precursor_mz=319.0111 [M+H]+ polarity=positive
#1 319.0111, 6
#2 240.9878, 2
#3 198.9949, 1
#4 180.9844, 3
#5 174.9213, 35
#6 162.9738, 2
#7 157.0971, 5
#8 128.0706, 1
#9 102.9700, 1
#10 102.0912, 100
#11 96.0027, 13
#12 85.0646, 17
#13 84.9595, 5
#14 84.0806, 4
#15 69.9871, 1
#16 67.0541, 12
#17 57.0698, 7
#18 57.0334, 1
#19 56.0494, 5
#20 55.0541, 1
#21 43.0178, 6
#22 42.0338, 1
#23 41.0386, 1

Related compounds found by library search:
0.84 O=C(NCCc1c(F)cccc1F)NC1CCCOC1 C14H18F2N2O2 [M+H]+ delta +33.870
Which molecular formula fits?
C11H15BrN2O2S
Propose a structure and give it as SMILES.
O=C(NCc1ccc(Br)s1)NCC1CCCO1
Instrument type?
Orbitrap ID-X
Energy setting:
merged NCE 15/20/60
